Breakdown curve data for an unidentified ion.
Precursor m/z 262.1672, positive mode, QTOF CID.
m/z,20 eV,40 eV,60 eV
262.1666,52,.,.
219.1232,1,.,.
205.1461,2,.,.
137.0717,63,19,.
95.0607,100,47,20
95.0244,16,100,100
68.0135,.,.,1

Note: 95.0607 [C5H7N2+] is the top peak at low CE, replaced by 95.0244 [C4H3N2O+] once the energy is high.
adduct	[M+H]+
fragments	137.0717 C7H9N2O+, 95.0607 C5H7N2+, 95.0244 C4H3N2O+
formula	C13H19N5O
smiles	c1(CN(C)C(=O)c2cnn(C(C)C)c2)nccn1C
